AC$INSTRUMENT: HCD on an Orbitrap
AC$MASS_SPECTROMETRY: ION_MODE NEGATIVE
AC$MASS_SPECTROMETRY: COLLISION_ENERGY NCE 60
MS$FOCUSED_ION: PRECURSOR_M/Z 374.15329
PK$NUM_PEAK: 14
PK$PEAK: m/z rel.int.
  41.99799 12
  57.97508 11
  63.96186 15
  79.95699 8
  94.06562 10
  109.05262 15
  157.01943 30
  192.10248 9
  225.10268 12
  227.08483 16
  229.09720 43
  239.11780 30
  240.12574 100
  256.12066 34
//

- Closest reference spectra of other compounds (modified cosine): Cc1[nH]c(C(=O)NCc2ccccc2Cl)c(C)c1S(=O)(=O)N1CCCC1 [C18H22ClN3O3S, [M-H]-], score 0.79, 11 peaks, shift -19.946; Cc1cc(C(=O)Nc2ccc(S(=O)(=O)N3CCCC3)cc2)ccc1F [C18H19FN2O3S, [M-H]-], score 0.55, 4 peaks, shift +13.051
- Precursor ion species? [M-H]-
- Empirical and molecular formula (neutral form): C19H25N3O3S
- Which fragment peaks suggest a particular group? 41.99799 = cyanate
- Name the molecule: N-(2,3-DIMETHYLPHENYL)-3,5-DIMETHYL-4-(PYRROLIDINE-1-SULFONYL)-1H-PYRROLE-2-CARBOXAMIDE
- Deduced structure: Cc1cccc(NC(=O)c2[nH]c(C)c(S(=O)(=O)N3CCCC3)c2C)c1C
